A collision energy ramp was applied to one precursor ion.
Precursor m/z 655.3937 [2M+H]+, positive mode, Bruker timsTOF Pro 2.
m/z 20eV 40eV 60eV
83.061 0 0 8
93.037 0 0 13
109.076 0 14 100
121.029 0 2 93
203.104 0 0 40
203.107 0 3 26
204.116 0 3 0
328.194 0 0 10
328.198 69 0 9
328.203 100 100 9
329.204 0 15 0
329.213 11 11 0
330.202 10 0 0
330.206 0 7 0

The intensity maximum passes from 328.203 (C19H26N3O2+) at low energy to 109.076 (C6H9N2+) at high energy.
Exercise: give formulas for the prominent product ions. 328.203 C19H26N3O2+, 203.107 C13H15O2+, 121.029 C7H5O2+, 109.076 C6H9N2+
Provide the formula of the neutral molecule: C19H25N3O2
Candidate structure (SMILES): c1cc(OC2CCCCC2)ccc1C(=O)NC(C)c1nccn1C
